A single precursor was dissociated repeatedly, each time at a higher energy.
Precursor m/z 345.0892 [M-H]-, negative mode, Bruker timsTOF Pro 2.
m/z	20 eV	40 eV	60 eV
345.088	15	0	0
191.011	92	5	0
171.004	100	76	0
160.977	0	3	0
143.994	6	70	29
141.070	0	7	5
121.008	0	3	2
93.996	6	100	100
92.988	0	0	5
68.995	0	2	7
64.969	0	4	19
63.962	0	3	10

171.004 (C3H5F2N2O2S-) rules the low-energy spectrum, and 93.996 (CH4NO2S-) rules the high-energy one.
fragments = 171.004 C3H5F2N2O2S-, 143.994 C2H4F2NO2S-, 93.996 CH4NO2S-, 64.969 HO2S-, 63.962 O2S-
formula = C15H17F3N2O2S
smiles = CN(CCc1cccc2ccccc12)S(=O)(=O)NCC(F)(F)F
